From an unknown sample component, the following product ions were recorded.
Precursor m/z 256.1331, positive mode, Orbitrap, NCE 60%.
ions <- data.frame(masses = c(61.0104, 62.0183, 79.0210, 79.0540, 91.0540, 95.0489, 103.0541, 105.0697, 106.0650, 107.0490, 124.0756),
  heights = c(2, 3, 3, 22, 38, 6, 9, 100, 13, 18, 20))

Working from [M+H]+: M = 256.1331 - 1.0073 = 255.1258 Da.
11 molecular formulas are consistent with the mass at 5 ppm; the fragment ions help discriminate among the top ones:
C16H17NO2 -0.4 ppm, 97%
C6H15F2N7O2 +1.2 ppm, 85%
C13H18FNO3 -4.9 ppm, 97%
Candidate C16H17NO2 preferred (-0.4 ppm, RDBE 9); candidates such as C13H18FNO3 achieve the same coverage only with more heteroatom kinds.
Explaining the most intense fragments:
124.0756 C7H10NO+, loss of C9H8O
107.0490 C7H7O+, loss of C9H11NO
105.0697 C8H9+, loss of C8H9NO2
91.0540 C7H7+, loss of C9H11NO2; benzyl/tropylium
79.0540 C6H7+, loss of C10H11NO2
Here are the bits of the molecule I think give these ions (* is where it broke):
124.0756 *Nc1cc(C)ccc1O
107.0490 *c1cc(C)ccc1O
105.0697 *CCc1ccccc1
91.0540 *Cc1ccccc1
Confirmed: Cc1ccc(O)c(NC(=O)CCc2ccccc2)c1 (C16H17NO2).
